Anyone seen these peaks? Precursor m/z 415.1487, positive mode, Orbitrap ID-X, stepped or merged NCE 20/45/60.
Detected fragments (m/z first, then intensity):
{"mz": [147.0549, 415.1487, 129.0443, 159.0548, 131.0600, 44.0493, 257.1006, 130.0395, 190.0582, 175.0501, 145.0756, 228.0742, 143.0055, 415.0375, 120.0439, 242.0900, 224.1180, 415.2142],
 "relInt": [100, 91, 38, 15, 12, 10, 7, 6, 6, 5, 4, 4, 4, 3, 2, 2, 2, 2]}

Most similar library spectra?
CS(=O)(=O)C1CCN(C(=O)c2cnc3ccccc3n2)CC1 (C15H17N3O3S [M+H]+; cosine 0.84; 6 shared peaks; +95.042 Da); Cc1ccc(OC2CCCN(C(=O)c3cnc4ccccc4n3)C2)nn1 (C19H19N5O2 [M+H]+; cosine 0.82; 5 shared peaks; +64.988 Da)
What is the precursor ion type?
[M+H]+
Based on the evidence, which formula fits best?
C20H17F3N6O
Fragment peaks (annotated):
257.1006 C11H12F3N4+; 228.0742 C10H9F3N3+; 190.0582 C7H7F3N3+; 159.0548 C9H7N2O+; 145.0756 C9H9N2+; 131.0600 C8H7N2+; 129.0443 C8H5N2+; 44.0493 C2H6N+
Calculate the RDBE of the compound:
14
Output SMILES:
O=C(c1cnc2ccccc2n1)N1CC2CN(c3nccc(C(F)(F)F)n3)CC2C1
